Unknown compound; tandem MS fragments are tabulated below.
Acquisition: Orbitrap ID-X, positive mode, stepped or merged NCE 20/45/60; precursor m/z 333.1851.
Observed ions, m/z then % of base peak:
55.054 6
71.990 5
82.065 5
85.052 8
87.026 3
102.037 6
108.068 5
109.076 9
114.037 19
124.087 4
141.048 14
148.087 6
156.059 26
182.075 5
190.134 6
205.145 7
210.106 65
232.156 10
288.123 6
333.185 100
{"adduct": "[M+H]+", "formula": "C16H24N6S", "smiles": "Cc1cnc(N(C)C2CCCN(c3nc(C(C)C)ns3)C2)nc1"}
